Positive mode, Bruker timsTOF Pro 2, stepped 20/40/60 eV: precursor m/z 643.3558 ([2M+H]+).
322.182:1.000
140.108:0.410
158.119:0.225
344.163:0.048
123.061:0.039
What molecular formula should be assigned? C18H24FNO3. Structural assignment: CC(CC(=O)N1CCCCC1CCC(=O)O)c1cccc(F)c1.
